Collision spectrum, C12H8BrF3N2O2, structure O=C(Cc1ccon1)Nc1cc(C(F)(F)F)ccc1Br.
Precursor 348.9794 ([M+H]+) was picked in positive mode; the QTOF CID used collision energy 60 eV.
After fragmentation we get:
82.0292 [100.0], 110.0238 [17.5], 110.0410 [3.4], 114.0290 [6.1], 160.0369 [10.3], 161.0451 [6.6]
